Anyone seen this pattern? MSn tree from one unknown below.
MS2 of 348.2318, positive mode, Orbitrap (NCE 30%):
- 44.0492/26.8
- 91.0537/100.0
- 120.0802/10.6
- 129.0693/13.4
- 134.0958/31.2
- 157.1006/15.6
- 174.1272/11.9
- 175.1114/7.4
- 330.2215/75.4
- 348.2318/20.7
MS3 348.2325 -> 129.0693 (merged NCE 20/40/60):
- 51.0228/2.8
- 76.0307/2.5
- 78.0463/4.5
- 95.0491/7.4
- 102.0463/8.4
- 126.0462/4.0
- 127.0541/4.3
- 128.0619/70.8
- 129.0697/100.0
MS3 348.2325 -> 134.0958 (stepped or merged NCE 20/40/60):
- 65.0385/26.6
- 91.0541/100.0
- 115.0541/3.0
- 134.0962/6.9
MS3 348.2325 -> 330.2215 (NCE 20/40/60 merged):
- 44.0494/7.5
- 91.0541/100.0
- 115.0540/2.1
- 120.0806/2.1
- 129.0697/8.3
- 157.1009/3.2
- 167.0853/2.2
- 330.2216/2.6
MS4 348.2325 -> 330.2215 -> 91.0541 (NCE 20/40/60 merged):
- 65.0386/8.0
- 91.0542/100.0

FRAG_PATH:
C24H30NO+ -(C14H21NO)-> C10H9+
C24H30NO+ -(C15H18O)-> C9H12N+
C24H30NO+ -(H2O)-> C24H28N+ -(C17H21N)-> C7H7+
- Ion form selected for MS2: [M+H]+
- What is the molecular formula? C24H29NO
- What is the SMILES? CN(CC#CCC(O)(c1ccccc1)C1CCCC1)Cc1ccccc1
